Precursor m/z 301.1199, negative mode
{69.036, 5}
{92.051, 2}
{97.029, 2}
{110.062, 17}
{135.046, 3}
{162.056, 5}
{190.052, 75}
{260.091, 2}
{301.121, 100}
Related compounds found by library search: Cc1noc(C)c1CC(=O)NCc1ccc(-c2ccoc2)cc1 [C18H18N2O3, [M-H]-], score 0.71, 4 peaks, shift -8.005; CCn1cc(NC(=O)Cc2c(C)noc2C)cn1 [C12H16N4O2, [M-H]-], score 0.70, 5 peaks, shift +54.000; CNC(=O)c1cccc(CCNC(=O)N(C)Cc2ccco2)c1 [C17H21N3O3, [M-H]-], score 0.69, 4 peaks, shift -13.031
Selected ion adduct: [M-H]-
Candidate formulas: C16H18N2O4 (+1.7 ppm), C14H15FN6O (-6.5 ppm), C11H24FO6P (-7.5 ppm); 41 CHNOPSFCl formulas within 10 ppm
Composition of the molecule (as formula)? C16H18N2O4
Peak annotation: 190.052 C10H8NO3-; 162.056 C9H8NO2-; 110.062 C6H8NO-
Which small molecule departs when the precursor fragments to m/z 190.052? C6H9NO
What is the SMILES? COC(=O)c1ccc(CNC(=O)Cc2c(C)noc2C)cc1
Compound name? methyl 4-{[2-(3,5-dimethyl-1,2-oxazol-4-yl)acetamido]methyl}benzoate
MS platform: Bruker timsTOF Pro 2
Which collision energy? 20 eV
Collision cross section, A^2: 178.1
